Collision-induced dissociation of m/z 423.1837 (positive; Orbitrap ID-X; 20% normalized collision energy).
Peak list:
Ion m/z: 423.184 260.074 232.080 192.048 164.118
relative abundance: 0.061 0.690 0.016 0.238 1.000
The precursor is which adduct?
[M+H]+
Formula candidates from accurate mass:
C10H22F4N10O4 (+0.6 ppm), C14H25F2N8O3P (+2.1 ppm), C23H26N4O2S (-2.9 ppm); 82 CHNOPSFCl formulas within 5 ppm
What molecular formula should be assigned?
C23H26N4O2S
Functional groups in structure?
amide, tertiary amine, pyridine, piperazine, furan, thiophene
2D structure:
c1(C(=O)Nc2sc3c(c2CN2CCN(c4ccccn4)CC2)CCCC3)ccco1
